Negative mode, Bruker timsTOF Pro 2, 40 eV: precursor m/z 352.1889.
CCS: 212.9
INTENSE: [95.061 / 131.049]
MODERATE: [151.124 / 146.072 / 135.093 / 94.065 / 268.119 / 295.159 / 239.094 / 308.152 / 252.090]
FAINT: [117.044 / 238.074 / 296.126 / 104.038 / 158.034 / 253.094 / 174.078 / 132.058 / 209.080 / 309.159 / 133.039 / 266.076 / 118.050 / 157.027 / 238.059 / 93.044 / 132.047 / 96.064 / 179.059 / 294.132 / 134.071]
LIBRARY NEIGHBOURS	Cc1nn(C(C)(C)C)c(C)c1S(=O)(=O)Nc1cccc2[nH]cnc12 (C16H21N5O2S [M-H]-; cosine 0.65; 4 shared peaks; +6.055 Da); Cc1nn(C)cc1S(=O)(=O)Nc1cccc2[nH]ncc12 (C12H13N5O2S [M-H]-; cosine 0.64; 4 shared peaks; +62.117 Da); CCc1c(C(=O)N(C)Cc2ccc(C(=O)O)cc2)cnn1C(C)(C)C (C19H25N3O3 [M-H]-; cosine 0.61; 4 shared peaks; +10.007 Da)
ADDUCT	[M-H]-
CANDIDATE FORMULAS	C18H23N7O (-0.7 ppm), C20H32ClNS (+5.0 ppm), C12H28ClN7O3 (+5.6 ppm); 33 CHNOPSFCl formulas within 10 ppm
FORMULA	C18H23N7O
PRECURSOR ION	C18H22N7O-
FRAGMENTS	296.126 C14H14N7O-; 174.078 C8H8N5-; 151.124 C9H15N2-; 146.072 C8H8N3-; 135.093 C8H11N2-; 104.038 C6H4N2-; 95.061 C5H7N2-; 94.065 C6H8N-
SMILES	CCc1c(C(=O)Nc2cccc(-c3nnnn3C)c2)cnn1C(C)(C)C
